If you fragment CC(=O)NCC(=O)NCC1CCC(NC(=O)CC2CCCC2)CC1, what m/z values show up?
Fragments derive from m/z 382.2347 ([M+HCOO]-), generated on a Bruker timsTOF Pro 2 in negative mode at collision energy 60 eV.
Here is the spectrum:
73.0403:94[C2H5N2O-] 126.0930:999[C7H12NO-] 167.1171:145[C9H15N2O-]
